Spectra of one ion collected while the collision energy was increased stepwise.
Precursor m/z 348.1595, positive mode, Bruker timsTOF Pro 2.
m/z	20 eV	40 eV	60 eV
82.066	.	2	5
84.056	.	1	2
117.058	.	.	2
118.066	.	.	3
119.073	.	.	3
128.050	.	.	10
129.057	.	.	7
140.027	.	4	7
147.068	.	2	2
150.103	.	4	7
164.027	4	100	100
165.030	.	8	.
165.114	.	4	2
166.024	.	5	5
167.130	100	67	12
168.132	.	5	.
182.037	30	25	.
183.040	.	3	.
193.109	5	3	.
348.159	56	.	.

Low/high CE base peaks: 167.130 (C8H15N4+) / 164.027 (C9H7ClN+).
1. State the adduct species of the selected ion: [M+H]+
2. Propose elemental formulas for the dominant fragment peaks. 182.037 C9H9ClNO+, 167.130 C8H15N4+, 164.027 C9H7ClN+
3. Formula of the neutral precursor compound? C17H22ClN5O
4. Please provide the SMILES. CCNc1ccc(Cl)cc1C(=O)N1CCC(c2nncn2C)CC1
